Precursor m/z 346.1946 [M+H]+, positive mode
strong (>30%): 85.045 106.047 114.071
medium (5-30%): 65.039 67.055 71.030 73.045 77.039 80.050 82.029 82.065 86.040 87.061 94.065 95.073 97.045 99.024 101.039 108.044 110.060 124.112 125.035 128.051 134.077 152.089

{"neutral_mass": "345.1864", "formula": "C16H25F2N3O3", "groups": "alcohol, urea, piperidine", "smiles": "CCC(CC)c1cc(CNC(=O)N2CCC(F)(F)C(CO)C2)on1", "instrument": "Bruker timsTOF Pro 2", "collision_energy": "60 eV", "ccs": "180.4"}
